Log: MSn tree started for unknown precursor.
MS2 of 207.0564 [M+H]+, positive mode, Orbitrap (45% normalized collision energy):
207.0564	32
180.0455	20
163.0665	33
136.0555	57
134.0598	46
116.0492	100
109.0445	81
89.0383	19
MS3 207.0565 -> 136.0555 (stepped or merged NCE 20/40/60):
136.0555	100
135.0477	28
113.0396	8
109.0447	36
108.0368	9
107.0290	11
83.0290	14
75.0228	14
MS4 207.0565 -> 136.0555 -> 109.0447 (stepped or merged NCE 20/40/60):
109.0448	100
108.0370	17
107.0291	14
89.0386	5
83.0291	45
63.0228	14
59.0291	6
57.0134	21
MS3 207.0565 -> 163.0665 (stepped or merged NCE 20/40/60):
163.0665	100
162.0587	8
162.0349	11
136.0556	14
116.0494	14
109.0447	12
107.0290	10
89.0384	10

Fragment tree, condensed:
C10H8FN2O2+ -(CO2)-> C9H8FN2+
{"formula": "C10H7FN2O2", "smiles": "O=C(O)c1ccc(-n2cccn2)c(F)c1", "name": "3-fluoro-4-(1H-pyrazol-1-yl)benzoic acid"}
